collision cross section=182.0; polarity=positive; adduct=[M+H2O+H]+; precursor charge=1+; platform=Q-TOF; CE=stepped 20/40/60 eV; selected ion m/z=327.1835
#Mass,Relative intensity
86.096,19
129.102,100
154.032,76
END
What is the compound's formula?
C15H21FN4O2
Inferred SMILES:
CN(C)C(=O)N1CCN(C(=O)c2ccncc2F)C(C)(C)C1
